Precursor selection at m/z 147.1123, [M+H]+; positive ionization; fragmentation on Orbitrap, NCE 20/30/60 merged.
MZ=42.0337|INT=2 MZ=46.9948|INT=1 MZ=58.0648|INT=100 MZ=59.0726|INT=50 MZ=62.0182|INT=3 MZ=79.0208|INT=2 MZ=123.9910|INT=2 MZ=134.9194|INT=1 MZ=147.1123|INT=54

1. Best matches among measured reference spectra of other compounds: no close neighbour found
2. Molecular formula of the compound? C6H15N2O2+
3. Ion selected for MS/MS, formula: C6H15N2O2+
4. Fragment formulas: 59.0726 C3H9N+; 58.0648 C3H8N+
5. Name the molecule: Mildronate
6. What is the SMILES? C[N+](C)(C)NCCC(=O)O
